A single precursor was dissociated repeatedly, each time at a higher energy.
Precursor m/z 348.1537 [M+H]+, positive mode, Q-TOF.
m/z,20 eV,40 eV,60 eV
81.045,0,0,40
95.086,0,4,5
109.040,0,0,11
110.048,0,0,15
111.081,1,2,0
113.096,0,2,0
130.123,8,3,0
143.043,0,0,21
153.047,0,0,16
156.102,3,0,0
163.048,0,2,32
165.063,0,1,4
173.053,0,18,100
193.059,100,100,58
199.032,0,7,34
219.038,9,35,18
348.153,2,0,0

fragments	219.038 C8H6F3N2O2+, 193.059 C7H8F3N2O+, 163.048 C6H6F3N2+, 110.048 C5H6N2O+, 109.040 C5H5N2O+, 81.045 C4H5N2+
formula	C15H20F3N3O3
smiles	O=C(NCCC1CCCCO1)Nc1cccn(CC(F)(F)F)c1=O
name	1-[2-(oxan-2-yl)ethyl]-3-[2-oxo-1-(2,2,2-trifluoroethyl)-1,2-dihydropyridin-3-yl]urea
